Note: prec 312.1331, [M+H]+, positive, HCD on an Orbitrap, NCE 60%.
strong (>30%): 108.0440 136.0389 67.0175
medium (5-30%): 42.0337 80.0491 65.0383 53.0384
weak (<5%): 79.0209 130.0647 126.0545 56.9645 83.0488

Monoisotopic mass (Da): 311.1270. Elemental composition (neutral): C17H17N3O3. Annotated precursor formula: C17H18N3O3+. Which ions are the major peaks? 136.0389 C7H6NO2+, 108.0440 C6H6NO+, 42.0337 C2H4N+. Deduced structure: Cc1cc(C(=O)N2Cc3ccccc3CC2C(N)=O)cc(=O)[nH]1.
